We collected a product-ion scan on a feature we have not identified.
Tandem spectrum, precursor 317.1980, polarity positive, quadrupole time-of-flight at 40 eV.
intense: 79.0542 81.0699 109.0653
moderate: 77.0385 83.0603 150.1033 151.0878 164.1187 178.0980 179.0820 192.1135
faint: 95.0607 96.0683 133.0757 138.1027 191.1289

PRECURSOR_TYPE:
[M+H]+
Formula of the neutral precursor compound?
C17H24N4O2
Structure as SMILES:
CC(C(=O)NC1CCC(=O)N(C)C1c1nccn1C)=C1CCC1
Compound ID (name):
2-cyclobutylidene-N-[(2R,3R)-1-methyl-2-(1-methyl-1H-imidazol-2-yl)-6-oxopiperidin-3-yl]propanamide
